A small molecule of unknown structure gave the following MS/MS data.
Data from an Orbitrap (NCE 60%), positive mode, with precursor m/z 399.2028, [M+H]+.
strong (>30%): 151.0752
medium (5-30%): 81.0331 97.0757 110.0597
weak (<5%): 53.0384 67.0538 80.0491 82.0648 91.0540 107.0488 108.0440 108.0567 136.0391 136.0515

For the [M+H]+ case the neutral comes to 399.2028 - 1.0073 = 398.1955 Da.
How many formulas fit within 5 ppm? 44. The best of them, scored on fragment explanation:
C21H26N4O4 +0.3 ppm, 100%
C14H26N10O2S -1.4 ppm, 100%
C16H27ClN8O2 +2.4 ppm, 100%
Candidate C21H26N4O4 preferred (+0.3 ppm, RDBE 11); candidates such as C14H26N10O2S achieve the same coverage only with more heteroatom kinds.
Subformula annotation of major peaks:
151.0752 C9H11O2+, loss of C12H16N4O2
136.0391 C7H6NO2+, loss of C14H21N3O2
110.0597 C6H8NO+, loss of C15H19N3O3
108.0440 C6H6NO+, loss of C15H21N3O3
97.0757 C5H9N2+, loss of C16H18N2O4
82.0648 C5H8N+, loss of C16H19N3O4
81.0331 C5H5O+, loss of C16H22N4O3
Likely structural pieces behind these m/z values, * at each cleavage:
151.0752 *Cc1ccc(OC)c(OC)c1
136.0391 *C(=O)NCC(*)c1ccco1
110.0597 *NCC(*)c1ccco1
108.0440 *NCC(*)c1ccco1
Identified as COc1ccc(CNC(=O)NCC(c2ccco2)n2nc(C)cc2C)cc1OC (molecular formula C21H26N4O4).
